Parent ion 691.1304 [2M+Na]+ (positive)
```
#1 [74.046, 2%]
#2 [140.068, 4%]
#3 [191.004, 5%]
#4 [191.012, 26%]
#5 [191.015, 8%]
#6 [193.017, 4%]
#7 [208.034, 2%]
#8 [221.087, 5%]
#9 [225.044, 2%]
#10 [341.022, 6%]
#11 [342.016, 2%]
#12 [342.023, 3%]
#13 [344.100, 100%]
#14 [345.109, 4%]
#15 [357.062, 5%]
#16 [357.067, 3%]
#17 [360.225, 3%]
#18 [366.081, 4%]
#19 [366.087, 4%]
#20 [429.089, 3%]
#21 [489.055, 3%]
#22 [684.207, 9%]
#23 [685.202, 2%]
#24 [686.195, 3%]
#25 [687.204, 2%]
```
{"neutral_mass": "334.0720", "formula": "C16H15ClN2O4", "smiles": "COc1cccc(C(N)=O)c1OCC(=O)Nc1cccc(Cl)c1", "instrument": "Bruker timsTOF Pro 2", "collision_energy": "20/40/60 eV combined"}
